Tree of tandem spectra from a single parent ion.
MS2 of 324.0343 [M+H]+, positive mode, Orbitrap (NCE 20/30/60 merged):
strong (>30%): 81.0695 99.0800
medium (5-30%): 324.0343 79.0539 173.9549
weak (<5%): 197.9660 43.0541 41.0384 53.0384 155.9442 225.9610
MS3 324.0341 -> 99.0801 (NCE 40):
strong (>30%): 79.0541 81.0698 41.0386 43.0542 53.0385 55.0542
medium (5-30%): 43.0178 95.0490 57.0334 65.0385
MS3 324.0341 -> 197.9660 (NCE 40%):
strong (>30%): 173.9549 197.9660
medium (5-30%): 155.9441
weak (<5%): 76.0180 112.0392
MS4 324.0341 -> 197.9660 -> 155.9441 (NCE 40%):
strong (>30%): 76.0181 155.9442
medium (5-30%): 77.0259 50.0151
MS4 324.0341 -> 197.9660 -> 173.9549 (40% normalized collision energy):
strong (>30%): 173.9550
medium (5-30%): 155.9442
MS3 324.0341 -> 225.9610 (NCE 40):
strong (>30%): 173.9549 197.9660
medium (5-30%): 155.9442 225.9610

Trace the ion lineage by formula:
C13H15BrN3O2+ -(C7H4BrN3O)-> C6H11O+
C13H15BrN3O2+ -(C7H10O2)-> C6H5BrN3+ -(CH2N2)-> C5H3BrN+
C13H15BrN3O2+ -(C6H10O)-> C7H5BrN3O+
formula	C13H14BrN3O2
smiles	CC1(C)CCC(c2nc(-c3ccc(Br)cn3)no2)O1
